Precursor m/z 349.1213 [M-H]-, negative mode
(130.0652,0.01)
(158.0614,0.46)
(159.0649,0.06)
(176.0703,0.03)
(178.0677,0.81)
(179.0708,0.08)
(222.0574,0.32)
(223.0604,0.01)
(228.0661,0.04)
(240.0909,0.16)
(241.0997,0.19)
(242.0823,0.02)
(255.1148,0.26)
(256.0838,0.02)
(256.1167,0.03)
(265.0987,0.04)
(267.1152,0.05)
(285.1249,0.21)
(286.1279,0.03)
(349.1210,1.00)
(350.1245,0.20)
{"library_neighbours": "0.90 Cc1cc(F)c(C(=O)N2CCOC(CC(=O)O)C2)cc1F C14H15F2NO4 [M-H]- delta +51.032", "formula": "C17H19FN2O5", "precursor_ion": "C17H18FN2O5-", "fragments": "285.1249 C16H17N2O3-; 255.1148 C12H16FN2O3-; 222.0574 C11H9FNO3-; 178.0677 C10H9FNO-; 158.0614 C10H8NO-", "rdbe": "9", "smiles": "O=C(O)CC1CN(C(=O)c2cc(N3CCCC3=O)ccc2F)CCO1", "instrument": "Bruker timsTOF Pro 2", "collision_energy": "stepped 20/40/60 eV", "ccs": "179.2"}
